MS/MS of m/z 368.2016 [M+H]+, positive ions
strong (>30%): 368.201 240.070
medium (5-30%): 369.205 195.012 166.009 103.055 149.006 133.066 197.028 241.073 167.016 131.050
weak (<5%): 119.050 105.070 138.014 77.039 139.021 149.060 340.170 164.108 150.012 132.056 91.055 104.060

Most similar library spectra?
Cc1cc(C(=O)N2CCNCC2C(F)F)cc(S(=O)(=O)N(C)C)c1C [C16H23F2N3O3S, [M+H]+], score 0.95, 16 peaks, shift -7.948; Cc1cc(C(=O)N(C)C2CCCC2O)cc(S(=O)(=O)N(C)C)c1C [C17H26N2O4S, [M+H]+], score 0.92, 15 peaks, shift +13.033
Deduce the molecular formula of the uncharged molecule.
C18H29N3O3S
Which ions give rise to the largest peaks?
240.070 C11H14NO3S+; 195.012 C9H7O3S+; 103.055 C8H7+
Structure, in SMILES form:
CCCN(C(=O)c1cc(C)c(C)c(S(=O)(=O)N(C)C)c1)C1CCNC1
Instrument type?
Bruker timsTOF Pro 2
Energy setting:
20/40/60 eV combined
